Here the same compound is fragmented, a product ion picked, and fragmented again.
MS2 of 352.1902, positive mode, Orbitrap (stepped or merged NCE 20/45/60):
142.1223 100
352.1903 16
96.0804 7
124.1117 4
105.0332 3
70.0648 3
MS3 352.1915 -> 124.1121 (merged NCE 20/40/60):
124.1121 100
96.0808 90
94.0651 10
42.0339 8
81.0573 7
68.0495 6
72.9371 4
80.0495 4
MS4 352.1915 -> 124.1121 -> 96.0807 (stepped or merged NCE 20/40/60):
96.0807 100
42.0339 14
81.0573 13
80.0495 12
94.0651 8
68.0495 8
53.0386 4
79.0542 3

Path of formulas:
C22H26NO3+ -(C14H12O3)-> C8H14N+ -(C2H4)-> C6H10N+
Which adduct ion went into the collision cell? [M]+
Which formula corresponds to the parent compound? C22H26NO3+
Superclass/class: Benzene and substituted derivatives / Diphenylmethanes
What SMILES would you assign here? c1cccc(C(O)(C(=O)OC2C[N+]3(C)CCC2CC3)c2ccccc2)c1
